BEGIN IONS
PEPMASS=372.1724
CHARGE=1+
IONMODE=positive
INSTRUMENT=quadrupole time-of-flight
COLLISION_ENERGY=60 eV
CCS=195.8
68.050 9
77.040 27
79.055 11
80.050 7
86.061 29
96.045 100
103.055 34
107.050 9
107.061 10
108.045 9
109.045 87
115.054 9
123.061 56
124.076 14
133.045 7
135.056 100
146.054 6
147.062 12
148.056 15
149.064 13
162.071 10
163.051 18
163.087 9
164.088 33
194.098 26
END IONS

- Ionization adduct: [M+H]+
- Formula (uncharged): C20H22FN3O3
- Composition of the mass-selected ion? C20H23FN3O3+
- Assigned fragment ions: 194.098 C11H13FNO+; 164.088 C10H11FN+; 148.056 C9H7FN+; 123.061 C8H8F+; 109.045 C7H6F+; 103.055 C8H7+; 96.045 C5H6NO+; 86.061 C4H8NO+
- Substructure-indicative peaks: 109.045 = fluorobenzyl
- What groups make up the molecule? amide; benzene ring; morpholine; pyrimidine; aryl fluoride
- Library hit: 6-cyclobutyl-3-{2-[2-(4-fluorophenyl)morpholin-4-yl]-2-oxoethyl}-3,4-dihydropyrimidin-4-one
- SMILES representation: O=C(Cn1cnc(C2CCC2)cc1=O)N1CCOC(c2ccc(F)cc2)C1
